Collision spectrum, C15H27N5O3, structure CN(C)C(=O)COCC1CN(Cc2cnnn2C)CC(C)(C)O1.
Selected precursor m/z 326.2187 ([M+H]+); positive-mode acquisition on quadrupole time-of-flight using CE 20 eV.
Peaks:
110.0973 ... 3 C7H12N+
140.1078 ... 9 C8H14NO+
195.1499 ... 6 C11H19N2O+
230.1634 ... 11
243.1713 ... 53 C12H23N2O3+
298.2130 ... 44
326.2192 ... 100 C15H28N5O3+
